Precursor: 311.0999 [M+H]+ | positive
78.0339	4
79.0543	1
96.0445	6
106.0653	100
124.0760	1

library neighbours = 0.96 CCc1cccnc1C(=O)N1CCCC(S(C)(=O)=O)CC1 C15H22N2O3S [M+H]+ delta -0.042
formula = C15H13F3N2O2
fragments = 106.0653 C7H8N+; 78.0339 C5H4N+
smiles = O=C(Nc1cccc(C(F)(F)F)c1)OCCc1ccccn1
instrument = Orbitrap ID-X
collision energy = NCE 60
